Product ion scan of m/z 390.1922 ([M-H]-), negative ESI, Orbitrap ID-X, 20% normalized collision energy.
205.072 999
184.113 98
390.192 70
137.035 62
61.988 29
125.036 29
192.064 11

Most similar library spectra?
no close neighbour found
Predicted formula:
C22H25N5O2
Loss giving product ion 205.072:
C13H15N
Name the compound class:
Indoles and derivatives / Pyrroloindoles
List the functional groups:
lactam; aniline nitrogen; benzene ring; piperazine; pyrrolidine; imidazole
Structure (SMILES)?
C=CC(C)(C)C12CC3C(=O)NC(Cc4cnc[nH]4)C(=O)N3C1Nc1ccccc12
Molecule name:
3,12-Dihydroroquefortine
Where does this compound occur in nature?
Penicillium roqueforti, Penicillium hirsutum
